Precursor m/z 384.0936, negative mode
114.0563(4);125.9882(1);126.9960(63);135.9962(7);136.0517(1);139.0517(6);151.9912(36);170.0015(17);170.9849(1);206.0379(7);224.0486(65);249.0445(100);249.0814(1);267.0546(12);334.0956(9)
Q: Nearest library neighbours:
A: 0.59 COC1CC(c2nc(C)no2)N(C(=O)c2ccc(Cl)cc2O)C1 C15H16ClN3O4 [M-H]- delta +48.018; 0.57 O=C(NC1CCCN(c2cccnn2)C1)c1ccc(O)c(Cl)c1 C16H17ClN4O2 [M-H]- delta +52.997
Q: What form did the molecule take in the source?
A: [M-H]-
Q: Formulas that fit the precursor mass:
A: C17H18ClF2N3O3 (+1.0 ppm), C11H19F4NO9 (+3.3 ppm), C21H18F2NO2P (-8.9 ppm); 142 CHNOPSFCl formulas within 10 ppm
Q: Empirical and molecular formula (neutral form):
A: C17H18ClF2N3O3
Q: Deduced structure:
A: CC(C)C(NC(=O)c1cc(Cl)ccc1OC(F)F)c1nc(C2CC2)no1
Q: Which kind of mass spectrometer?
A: Bruker timsTOF Pro 2
Q: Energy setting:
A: 40 eV
Q: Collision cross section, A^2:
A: 188.1
